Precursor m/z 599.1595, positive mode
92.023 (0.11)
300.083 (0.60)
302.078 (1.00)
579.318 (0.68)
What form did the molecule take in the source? [2M+H]+
What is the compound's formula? C12H17N3O2S2
Annotated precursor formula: C24H35N6O4S4+
Identify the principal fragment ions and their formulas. 300.083 C12H18N3O2S2+
Functional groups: sulfonamide, thiophene, pyrazole
SMILES: Cc1cc(S(=O)(=O)Nc2cc(C(C)C)n[nH]2)sc1C
What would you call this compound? 4,5-dimethyl-N-[3-(propan-2-yl)-1H-pyrazol-5-yl]thiophene-2-sulfonamide
Which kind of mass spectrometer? Bruker timsTOF Pro 2
CE: 20 eV
Collision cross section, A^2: 293.8
